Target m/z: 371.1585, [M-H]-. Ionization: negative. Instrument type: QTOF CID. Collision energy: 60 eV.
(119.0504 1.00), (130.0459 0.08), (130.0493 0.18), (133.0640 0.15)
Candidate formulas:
C18H23F3N2O3 (-0.8 ppm), C23H29ClS (-5.6 ppm), C26H22F2 (-8.5 ppm), C14H27F2N2O5P (+8.6 ppm), C10H26FN8O2PS (+9.9 ppm); 82 CHNOPSFCl formulas within 10 ppm
Top-ranked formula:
C18H23F3N2O3
Label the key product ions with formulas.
133.0640 C9H9O-, 130.0459 C6H6F2N-, 119.0504 C8H7O-
What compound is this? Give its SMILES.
COC1(C(F)(F)F)CCN(C(=O)NC(C)C2COc3ccccc32)CC1
